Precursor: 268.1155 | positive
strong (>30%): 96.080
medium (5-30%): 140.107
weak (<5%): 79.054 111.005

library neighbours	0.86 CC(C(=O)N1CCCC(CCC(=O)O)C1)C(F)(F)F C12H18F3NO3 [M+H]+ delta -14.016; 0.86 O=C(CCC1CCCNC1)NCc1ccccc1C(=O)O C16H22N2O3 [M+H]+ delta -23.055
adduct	[M+H]+
formula	C11H16F3NO3
fragments	140.107 C8H14NO+; 111.005 C3H2F3O+; 96.080 C6H10N+
smiles	O=C(O)CCC1CCCN(C(=O)CC(F)(F)F)C1
instrument	Orbitrap ID-X
collision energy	NCE 60%
